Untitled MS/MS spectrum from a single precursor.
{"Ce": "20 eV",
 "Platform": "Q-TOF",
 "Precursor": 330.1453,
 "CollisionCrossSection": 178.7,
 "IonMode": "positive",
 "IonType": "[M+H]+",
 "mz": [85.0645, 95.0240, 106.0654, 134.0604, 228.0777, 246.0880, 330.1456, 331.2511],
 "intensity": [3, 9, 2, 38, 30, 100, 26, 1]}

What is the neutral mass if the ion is [M+H]+? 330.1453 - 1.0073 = 329.1380 Da.
Mass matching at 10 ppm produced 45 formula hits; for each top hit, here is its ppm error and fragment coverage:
C10H19N9O2S -0.7 ppm, 99%
C17H19N3O4 +1.4 ppm, 99%
C14H20FN3O5 -2.1 ppm, 99%
C15H24NO5P -3.6 ppm, 99%
Result: C17H19N3O4 (+1.4 ppm, RDBE 10). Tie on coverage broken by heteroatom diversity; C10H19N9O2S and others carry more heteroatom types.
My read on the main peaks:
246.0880 C12H12N3O3+, loss of C5H8O
228.0777 C12H10N3O2+, loss of C5H10O2
134.0604 C8H8NO+, loss of C9H12N2O3
95.0240 C4H3N2O+, loss of C13H17NO3
Pieces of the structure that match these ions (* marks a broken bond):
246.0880 *n1ccc(C(=O)Nc2ccc(C)c(C(=O)O)c2)n1
228.0777 *C(=O)c1cc(NC(=O)c2ccn(*)n2)ccc1C
95.0240 *C(=O)c1ccn(*)n1
It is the C17H19N3O4 compound drawn as Cc1ccc(NC(=O)c2ccn(C3CCOCC3)n2)cc1C(=O)O.
